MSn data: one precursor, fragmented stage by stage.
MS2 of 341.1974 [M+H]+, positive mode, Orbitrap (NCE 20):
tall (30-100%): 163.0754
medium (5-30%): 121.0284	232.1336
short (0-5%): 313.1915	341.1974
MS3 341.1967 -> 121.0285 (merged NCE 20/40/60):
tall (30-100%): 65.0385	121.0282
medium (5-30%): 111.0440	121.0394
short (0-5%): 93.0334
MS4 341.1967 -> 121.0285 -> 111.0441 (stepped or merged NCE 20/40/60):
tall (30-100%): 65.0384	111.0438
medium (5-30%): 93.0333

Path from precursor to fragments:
C19H25N4O2+ -(C12H20N4)-> C7H5O2+
- Proposed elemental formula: C19H24N4O2
- Can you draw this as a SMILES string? CC(C)Oc1ccc(C(=O)N2CCC(n3cc(C4CC4)nn3)C2)cc1
